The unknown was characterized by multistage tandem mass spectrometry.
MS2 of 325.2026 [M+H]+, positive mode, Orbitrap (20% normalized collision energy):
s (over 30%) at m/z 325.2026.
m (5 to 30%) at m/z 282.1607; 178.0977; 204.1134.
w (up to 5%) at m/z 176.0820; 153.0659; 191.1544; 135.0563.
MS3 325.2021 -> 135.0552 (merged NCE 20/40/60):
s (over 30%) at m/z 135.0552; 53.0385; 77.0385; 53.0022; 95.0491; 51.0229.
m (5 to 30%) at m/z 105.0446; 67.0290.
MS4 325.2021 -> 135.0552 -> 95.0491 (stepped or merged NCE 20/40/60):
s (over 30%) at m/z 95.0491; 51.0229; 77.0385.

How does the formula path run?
C19H25N4O+ -(C12H18N2)-> C7H7N2O+ -(CN2)-> C6H7O+
Anyone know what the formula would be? C19H24N4O. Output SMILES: C1(c2cc(C(=O)N3CCN(c4cccc(C)c4C)CC3)n[nH]2)CC1. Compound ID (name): 1-(3-CYCLOPROPYL-1H-PYRAZOLE-5-CARBONYL)-4-(2,3-DIMETHYLPHENYL)PIPERAZINE.
